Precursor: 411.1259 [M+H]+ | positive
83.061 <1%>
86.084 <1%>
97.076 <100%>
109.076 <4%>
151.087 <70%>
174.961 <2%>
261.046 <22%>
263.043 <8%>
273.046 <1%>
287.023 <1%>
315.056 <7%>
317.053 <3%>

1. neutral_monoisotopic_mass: 410.1179
2. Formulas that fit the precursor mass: C18H23ClN4O3S (+1.7 ppm), C29H15FN2 (-8.1 ppm), C15H25Cl2FN6S (-8.8 ppm); 214 CHNOPSFCl formulas within 10 ppm
3. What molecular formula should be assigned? C18H23ClN4O3S
4. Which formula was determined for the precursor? C18H24ClN4O3S+
5. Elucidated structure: Cc1cc(C)n(CCC(=O)N2CCN(S(=O)(=O)c3ccc(Cl)cc3)CC2)n1
6. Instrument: Bruker timsTOF Pro 2
7. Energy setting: 40 eV
8. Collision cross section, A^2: 189.7
